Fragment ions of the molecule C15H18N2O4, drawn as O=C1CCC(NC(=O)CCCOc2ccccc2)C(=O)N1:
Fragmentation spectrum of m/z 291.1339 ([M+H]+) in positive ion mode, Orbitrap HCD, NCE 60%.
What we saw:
69.0331 = 1.00 (C4H5O+); 79.0541 = 0.17 (C6H7+); 84.0443 = 0.15 (C4H6NO+); 103.0538 = 0.71 (C8H7+); 107.0486 = 0.19 (C7H7O+); 124.0755 = 0.29 (C7H10NO+)
